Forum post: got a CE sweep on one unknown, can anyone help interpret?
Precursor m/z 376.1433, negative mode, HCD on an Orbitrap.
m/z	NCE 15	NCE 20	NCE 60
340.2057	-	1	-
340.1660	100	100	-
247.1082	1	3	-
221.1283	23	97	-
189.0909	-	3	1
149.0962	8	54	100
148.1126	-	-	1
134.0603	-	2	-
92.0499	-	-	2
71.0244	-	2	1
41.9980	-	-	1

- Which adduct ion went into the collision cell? [M+Cl]-
- What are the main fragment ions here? 340.1660 C19H22N3O3-
- What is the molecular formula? C19H23N3O3
- Top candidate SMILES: Cc1ccc(C(C)C)c(OCC(=O)NNC(=O)Nc2ccccc2)c1
